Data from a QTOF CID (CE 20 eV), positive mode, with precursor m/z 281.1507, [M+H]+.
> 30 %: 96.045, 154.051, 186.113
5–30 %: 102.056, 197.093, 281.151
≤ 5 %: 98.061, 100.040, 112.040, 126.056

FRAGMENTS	197.093 C9H13N2O3+, 186.113 C9H16NO3+, 154.051 C7H8NO3+, 102.056 C4H8NO2+, 96.045 C5H6NO+
FORMULA	C14H20N2O4
SMILES	Cc1cnc(COCC(=O)N2CCOCC23CCC3)o1
NAME	2-[(5-methyl-1,3-oxazol-2-yl)methoxy]-1-{8-oxa-5-azaspiro[3.5]nonan-5-yl}ethan-1-one
